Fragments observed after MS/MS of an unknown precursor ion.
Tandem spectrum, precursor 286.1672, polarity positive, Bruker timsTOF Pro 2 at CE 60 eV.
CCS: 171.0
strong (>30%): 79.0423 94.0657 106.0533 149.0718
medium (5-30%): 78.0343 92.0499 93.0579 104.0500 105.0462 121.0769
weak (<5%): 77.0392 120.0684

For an [M+H]+ ion, the uncharged species has mass 286.1672 - 1.0073 = 285.1599 Da.
Candidate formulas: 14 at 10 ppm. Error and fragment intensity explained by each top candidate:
C12H20FN5O2 -0.6 ppm, 100%
C13H24N3O2P -2.4 ppm, 100%
C15H19N5O +3.4 ppm, 100%
Tied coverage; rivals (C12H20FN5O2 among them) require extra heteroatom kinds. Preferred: C15H19N5O, +3.4 ppm, RDBE 9.
Formulas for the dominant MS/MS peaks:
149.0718 C8H9N2O+, loss of C7H11N3
121.0769 C7H9N2+, loss of C8H11N3O
106.0533 C6H6N2+, loss of C9H14N3O
105.0462 C6H5N2+, loss of C9H15N3O
92.0499 C6H6N+, loss of C9H14N4O
79.0423 C5H5N+, loss of C10H15N4O
78.0343 C5H4N+, loss of C10H16N4O
Substructures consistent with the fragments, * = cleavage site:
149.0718 *C(=O)c1ccc(N(C)C)nc1
Formula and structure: C15H19N5O; CN(C)c1ccnc(NC(=O)c2ccc(N(C)C)nc2)c1
